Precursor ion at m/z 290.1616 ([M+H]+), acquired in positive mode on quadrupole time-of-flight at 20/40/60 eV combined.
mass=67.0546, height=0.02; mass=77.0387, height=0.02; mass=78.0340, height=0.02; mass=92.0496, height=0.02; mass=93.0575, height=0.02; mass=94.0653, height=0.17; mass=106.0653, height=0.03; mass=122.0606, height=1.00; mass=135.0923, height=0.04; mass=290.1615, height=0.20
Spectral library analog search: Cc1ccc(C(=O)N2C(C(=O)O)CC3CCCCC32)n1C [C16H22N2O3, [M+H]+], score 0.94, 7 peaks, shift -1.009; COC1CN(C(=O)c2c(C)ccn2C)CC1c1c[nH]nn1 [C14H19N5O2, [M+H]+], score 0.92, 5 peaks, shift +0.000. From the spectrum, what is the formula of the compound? C14H19N5O2. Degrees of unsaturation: 8. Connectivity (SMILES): n1cc(CN2CCOC(c3nncn3C)C2)ccc1OC.
